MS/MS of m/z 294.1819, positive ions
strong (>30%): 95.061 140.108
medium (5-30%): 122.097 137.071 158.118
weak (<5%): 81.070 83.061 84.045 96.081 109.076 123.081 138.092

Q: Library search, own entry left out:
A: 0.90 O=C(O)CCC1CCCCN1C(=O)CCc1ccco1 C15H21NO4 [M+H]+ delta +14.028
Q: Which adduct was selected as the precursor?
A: [M+H]+
Q: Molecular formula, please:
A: C15H23N3O3
Q: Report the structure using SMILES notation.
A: Cn1cc(CCC(=O)N2CCCCC2CCC(=O)O)cn1
Q: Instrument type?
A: Bruker timsTOF Pro 2
Q: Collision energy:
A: 40 eV
Q: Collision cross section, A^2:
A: 166.0
